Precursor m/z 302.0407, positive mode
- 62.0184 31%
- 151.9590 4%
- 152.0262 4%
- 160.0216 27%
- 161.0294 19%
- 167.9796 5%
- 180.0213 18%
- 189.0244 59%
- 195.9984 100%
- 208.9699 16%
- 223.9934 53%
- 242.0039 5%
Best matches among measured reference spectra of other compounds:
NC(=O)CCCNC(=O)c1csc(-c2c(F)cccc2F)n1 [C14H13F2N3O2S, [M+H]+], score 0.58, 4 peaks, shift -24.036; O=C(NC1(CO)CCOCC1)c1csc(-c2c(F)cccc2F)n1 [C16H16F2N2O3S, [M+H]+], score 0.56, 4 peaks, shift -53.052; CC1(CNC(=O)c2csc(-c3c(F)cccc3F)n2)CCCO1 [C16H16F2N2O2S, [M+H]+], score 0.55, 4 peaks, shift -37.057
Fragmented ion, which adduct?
[M+H]+
Formulas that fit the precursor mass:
C16H12ClNOS (+2.0 ppm), C8H10F3N3O4S (-3.3 ppm), C12H2F3N7 (+3.5 ppm); 30 CHNOPSFCl formulas within 5 ppm
Formula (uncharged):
C16H12ClNOS
Report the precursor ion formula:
C16H13ClNOS+
Losses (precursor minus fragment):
C6H6 (benzene) to 223.9934
What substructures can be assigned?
benzene ring, pyridine, aryl chloride
Proposed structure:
Cn1c(=O)c(Sc2ccccc2)c(Cl)c2ccccc21
MS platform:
Orbitrap ID-X
Which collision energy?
NCE 45
